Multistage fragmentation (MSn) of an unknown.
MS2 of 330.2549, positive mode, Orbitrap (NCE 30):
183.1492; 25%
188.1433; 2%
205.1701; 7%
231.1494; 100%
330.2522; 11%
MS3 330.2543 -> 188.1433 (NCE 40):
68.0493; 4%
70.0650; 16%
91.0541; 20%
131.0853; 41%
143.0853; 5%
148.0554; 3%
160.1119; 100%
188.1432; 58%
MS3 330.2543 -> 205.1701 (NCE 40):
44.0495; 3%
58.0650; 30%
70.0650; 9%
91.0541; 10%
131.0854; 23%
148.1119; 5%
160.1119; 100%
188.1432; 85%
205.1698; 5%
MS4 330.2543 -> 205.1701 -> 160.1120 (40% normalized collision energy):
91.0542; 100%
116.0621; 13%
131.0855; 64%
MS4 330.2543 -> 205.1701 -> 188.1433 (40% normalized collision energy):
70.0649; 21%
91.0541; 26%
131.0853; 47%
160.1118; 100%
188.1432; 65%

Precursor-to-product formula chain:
C20H32N3O+ -(C7H14N2O)-> C13H18N+
C20H32N3O+ -(C7H11NO)-> C13H21N2+ -(C2H7N)-> C11H14N+
C20H32N3O+ -(C7H11NO)-> C13H21N2+ -(H3N)-> C13H18N+
Which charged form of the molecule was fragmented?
[M+H]+
Write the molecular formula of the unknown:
C20H31N3O
Connectivity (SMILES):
O=C(NCCCN1CCC(c2ccccc2)C1)NC1CCCCC1
